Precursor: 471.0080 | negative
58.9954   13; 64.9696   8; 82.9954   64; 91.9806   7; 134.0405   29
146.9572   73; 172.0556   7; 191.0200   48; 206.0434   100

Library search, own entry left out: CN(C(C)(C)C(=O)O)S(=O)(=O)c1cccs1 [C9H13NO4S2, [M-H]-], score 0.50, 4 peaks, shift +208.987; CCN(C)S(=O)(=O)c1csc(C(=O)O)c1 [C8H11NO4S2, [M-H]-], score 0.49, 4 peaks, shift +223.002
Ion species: [M+Cl]-
Neutral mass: 436.0385
Predicted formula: C19H17FN2O3S3
Q: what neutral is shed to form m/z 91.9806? C18H15ClFNOS2
Annotation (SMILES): CSc1cccc(NC(=O)c2sccc2S(=O)(=O)N(C)c2ccc(F)cc2)c1
MS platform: Orbitrap ID-X
Collision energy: 60% (normalized)
